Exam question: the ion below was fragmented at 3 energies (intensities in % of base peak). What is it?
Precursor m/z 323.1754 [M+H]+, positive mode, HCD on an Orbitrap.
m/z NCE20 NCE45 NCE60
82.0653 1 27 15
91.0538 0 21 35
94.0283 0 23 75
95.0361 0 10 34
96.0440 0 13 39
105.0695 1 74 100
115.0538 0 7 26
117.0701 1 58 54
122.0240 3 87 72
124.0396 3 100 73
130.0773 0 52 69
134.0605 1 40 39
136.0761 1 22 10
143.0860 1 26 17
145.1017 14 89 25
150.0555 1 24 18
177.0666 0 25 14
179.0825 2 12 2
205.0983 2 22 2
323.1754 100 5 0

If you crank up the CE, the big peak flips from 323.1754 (C20H23N2O2+) to 105.0695 (C8H9+).
Fragments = 205.0983 C11H13N2O2+, 179.0825 C9H11N2O2+, 177.0666 C9H9N2O2+, 145.1017 C11H13+, 143.0860 C11H11+, 136.0761 C8H10NO+, 134.0605 C8H8NO+, 130.0773 C10H10+
Formula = C20H22N2O2
Smiles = Cc1ccccc1C1CC(N(C(=O)c2cncc(O)c2)C2CC2)C1
